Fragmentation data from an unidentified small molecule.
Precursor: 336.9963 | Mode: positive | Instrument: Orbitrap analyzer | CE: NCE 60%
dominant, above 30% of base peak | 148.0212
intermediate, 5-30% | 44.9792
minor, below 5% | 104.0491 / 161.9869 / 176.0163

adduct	[M+H]+
formula	C15H10Cl2N2OS
smiles	c1ccc2nc(CC(=O)Nc3c(Cl)cccc3Cl)sc2c1
name	2-(1,3-benzothiazol-2-yl)-N-(2,6-dichlorophenyl)acetamide
